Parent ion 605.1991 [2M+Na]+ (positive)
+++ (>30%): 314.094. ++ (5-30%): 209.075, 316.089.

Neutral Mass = 291.1041
Formula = C14H17N3O2S
Precursor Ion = C28H34N6NaO4S2+
Fragments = 314.094 C14H17N3NaO2S+; 209.075 C10H13N2OS+
Groups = amide, piperidine, thiazole
Smiles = Cc1csc(C2CCCCN2C(=O)c2cc(C)on2)n1
Instrument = Bruker timsTOF Pro 2
Collision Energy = stepped 20/40/60 eV
Ccs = 241.4
